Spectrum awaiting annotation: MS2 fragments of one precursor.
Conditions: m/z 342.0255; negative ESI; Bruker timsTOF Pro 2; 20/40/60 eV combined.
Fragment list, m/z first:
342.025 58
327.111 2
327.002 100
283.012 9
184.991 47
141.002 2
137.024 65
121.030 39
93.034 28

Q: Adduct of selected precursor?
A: [M-H]-
Q: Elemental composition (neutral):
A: C14H11F2NO5S
Q: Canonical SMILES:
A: COc1c(F)cc(NS(=O)(=O)c2ccc(C(=O)O)cc2)cc1F
Q: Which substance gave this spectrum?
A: 4-[(3,5-difluoro-4-methoxyphenyl)sulfamoyl]benzoic acid
